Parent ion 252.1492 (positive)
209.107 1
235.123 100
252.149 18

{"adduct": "[M+H]+", "neutral_mass": "251.1422", "formula": "C16H17N3", "precursor_ion": "C16H18N3+", "rdbe": "10", "smiles": "Cc1cccc2nc(C(C)N)n(-c3ccccc3)c12", "name": "(R)-1-(7-METHYL-1-PHENYL-1H-BENZO[D]IMIDAZOL-2-YL)ETHANAMINE", "instrument": "Orbitrap ID-X", "collision_energy": "NCE 15"}
